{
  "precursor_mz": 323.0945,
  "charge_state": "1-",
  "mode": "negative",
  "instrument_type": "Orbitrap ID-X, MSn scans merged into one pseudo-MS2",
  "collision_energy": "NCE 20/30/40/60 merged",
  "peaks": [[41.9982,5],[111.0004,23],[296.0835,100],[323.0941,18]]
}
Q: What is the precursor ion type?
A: [M-H]-
Q: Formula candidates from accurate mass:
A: C11H21ClN4O3S (-1.6 ppm), C14H19F3O3S (+3.3 ppm), C14H22F2O2S2 (-3.6 ppm), C19H17ClN2O (-3.6 ppm); 36 CHNOPSFCl formulas within 5 ppm
Q: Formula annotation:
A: C19H17ClN2O
Q: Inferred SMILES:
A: N#CC1(c2ccc(NC(=O)c3ccc(Cl)cc3)cc2)CCCC1
